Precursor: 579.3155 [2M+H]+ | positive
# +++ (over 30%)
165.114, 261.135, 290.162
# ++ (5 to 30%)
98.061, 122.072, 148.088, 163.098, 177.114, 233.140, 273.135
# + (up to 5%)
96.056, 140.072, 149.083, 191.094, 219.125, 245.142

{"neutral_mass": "289.1539", "formula": "C14H19N5O2", "precursor_ion": "C28H39N10O4+", "fragments": "290.162 C14H20N5O2+, 261.135 C13H17N4O2+, 233.140 C12H17N4O+, 165.114 C8H13N4+, 122.072 C6H8N3+", "smiles": "C1CN(C(=O)C2CCC(=O)NC2)CCN1c1ncccn1", "instrument": "Bruker timsTOF Pro 2", "collision_energy": "60 eV", "ccs": "232.9"}
